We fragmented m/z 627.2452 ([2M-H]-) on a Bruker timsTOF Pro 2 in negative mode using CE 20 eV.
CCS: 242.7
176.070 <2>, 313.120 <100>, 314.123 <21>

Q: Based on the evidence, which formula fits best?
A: C17H18N2O4
